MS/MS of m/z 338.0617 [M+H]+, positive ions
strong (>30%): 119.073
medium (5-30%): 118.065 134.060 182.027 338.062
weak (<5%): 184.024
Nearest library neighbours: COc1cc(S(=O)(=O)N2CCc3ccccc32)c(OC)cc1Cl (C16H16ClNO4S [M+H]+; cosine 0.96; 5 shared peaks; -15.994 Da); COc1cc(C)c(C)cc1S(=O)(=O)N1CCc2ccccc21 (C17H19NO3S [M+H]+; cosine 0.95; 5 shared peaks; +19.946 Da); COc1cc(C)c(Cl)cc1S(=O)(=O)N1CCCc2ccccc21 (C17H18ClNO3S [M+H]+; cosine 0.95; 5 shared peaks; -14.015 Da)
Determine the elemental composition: C16H16ClNO3S
Which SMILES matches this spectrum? c1c(Cl)c(C)cc(OC)c1S(=O)(=O)N1CCc2ccccc21
Instrument: Bruker timsTOF Pro 2
Collision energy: 20 eV
Collision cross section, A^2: 174.7
